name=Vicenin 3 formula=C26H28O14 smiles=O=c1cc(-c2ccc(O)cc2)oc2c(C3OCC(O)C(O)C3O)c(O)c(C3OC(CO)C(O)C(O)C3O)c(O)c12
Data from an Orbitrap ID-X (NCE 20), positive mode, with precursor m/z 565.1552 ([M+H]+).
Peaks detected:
457.113[100] C23H21O10+|445.113[76] C22H21O10+|547.145[75] C26H27O13+|469.113[70] C24H21O10+|529.134[65] C26H25O12+|397.092[62] C21H17O8+|499.124[56] C25H23O11+|481.113[48] C25H21O10+|511.123[41] C26H23O11+|409.092[35] C22H17O8+|427.102[30] C22H19O9+|415.102[29] C21H19O9+|451.102[29] C24H19O9+|493.113[29] C26H21O10+|379.081[24] C21H15O7+|439.103[23] C23H19O9+|565.156[20] C26H29O14+|421.092[19] C23H17O8+|355.081[13] C19H15O7+|337.071[10] C19H13O6+
